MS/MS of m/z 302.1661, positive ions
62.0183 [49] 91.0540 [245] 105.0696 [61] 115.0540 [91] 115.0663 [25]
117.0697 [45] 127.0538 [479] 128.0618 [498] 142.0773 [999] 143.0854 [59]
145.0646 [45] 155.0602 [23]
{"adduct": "[M+H]+", "formula": "C17H20FN3O", "precursor_ion": "C17H21FN3O+", "smiles": "CCc1ncnc(NCC2(c3ccccc3)CC(O)C2)c1F", "instrument": "Orbitrap ID-X", "collision_energy": "NCE 60%"}
